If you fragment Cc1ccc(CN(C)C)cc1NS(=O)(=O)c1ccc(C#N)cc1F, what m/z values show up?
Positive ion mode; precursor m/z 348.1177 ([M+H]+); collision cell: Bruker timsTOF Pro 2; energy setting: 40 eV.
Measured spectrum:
**tall (>30%)** 91.0547 [C7H7+], 119.0733 [C8H9N+]
**medium (5-30%)** 118.0656 [C8H8N+], 212.0874, 219.0921, 303.0604 [C15H12FN2O2S+]
**short (<5%)** 104.0498 [C7H6N+], 106.0659, 134.0605, 183.9877 [C7H3FNO2S+], 224.0747, 239.0984
